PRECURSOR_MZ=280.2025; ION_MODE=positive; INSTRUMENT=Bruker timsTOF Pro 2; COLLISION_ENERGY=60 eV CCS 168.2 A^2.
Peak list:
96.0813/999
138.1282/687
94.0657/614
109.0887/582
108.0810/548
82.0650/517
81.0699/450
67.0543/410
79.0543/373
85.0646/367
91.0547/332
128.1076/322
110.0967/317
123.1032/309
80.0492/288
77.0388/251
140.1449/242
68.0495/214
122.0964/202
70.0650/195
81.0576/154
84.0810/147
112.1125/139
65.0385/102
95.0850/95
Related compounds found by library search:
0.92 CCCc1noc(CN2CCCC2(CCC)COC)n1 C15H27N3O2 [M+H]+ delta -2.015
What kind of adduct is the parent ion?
[M+H]+
Formula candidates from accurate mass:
C8H25N9S (-0.5 ppm), C15H25N3O2 (+2.0 ppm), C13H30NO3P (-4.0 ppm), C10H26ClN7 (+5.0 ppm), C8H22FN9O (+7.5 ppm); 7 CHNOPSFCl formulas within 10 ppm
Top-ranked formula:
C15H25N3O2
What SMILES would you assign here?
CCCC1(COC)CCCN1Cc1nc(C2CC2)no1
